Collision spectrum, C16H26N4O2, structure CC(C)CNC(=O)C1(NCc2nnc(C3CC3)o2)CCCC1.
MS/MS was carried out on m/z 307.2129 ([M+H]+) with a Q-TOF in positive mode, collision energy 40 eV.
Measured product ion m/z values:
#1 67.0544;3 = C5H7+
#2 84.0809;100 = C5H10N+
#3 86.0966;9 = C5H12N+
#4 96.0810;39 = C6H10N+
#5 111.0556;20 = C5H7N2O+
#6 112.0760;3 = C6H10NO+
#7 168.1392;10 = C10H18NO+
#8 206.1294;8 = C11H16N3O+
CCS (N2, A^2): 178.7
